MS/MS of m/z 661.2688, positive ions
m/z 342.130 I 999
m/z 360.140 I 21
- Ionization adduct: [2M+Na]+
- What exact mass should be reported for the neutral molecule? 319.1395
- What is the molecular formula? C15H20F3NO3
- Instrument: Bruker timsTOF Pro 2
- Energy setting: 40 eV
- CCS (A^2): 255.2
